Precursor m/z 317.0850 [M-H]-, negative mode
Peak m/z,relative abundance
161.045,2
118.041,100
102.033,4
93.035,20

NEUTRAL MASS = 318.0928
FORMULA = C15H12F2N4O2
PRECURSOR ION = C15H11F2N4O2-
FRAGMENTS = 118.041 C6H4N3-; 102.033 C7H4N-
NAME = N-{[2-(difluoromethoxy)phenyl]methyl}pyrazolo[1,5-b]pyridazine-3-carboxamide
SMILES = O=C(NCc1ccccc1OC(F)F)c1cnn2ncccc12
INSTRUMENT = Bruker timsTOF Pro 2
COLLISION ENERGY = 60 eV
CCS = 168.6
